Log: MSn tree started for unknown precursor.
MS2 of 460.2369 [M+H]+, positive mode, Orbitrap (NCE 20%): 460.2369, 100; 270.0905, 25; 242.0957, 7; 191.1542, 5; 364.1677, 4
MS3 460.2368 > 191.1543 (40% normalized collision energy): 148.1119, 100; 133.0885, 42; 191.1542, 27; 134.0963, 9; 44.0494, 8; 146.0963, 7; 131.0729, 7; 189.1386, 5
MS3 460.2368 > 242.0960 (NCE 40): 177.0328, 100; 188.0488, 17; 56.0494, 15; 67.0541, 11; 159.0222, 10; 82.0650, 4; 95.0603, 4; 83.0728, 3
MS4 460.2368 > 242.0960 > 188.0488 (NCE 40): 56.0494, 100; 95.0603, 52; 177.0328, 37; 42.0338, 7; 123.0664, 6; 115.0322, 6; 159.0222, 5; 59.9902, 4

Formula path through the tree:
C23H34N5O3S+ -(C11H15N3O3S)-> C12H19N2+
C23H34N5O3S+ -(C13H18N2O)-> C10H16N3O2S+ -(C4H6)-> C6H10N3O2S+
Question: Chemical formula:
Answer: C23H33N5O3S
Question: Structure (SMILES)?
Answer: C1CN(c2cc(C)ccc2C)CCN1C(=O)C1CCN(S(=O)(=O)c2cn(CC)cn2)CC1
Question: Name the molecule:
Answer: 1-(2,5-DIMETHYLPHENYL)-4-{1-[(1-ETHYL-1H-IMIDAZOL-4-YL)SULFONYL]PIPERIDINE-4-CARBONYL}PIPERAZINE
